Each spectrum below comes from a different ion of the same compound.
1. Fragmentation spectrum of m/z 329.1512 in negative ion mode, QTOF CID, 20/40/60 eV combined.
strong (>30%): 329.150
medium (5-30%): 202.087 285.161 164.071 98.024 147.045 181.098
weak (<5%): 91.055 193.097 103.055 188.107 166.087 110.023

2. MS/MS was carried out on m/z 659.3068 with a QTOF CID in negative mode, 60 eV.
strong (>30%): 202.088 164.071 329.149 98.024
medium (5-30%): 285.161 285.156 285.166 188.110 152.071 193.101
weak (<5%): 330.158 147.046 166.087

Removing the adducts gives 330.1585 from 329.1512 as [M-H]-; 330.1570 from 659.3068 as [2M-H]-.
1. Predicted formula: C18H22N2O4
2. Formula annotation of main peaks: from the [2M-H]- precursor, 329.149 C18H21N2O4-, 285.161 C17H21N2O2-, 202.088 C12H12NO2-, 164.071 C9H10NO2-, 98.024 C4H4NO2-
3. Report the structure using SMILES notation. C1CC1CN1CC(C(=O)NC(Cc2ccccc2)C(=O)O)CC1=O
4. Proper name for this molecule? 2-{[1-(cyclopropylmethyl)-5-oxopyrrolidin-3-yl]formamido}-3-phenylpropanoic acid
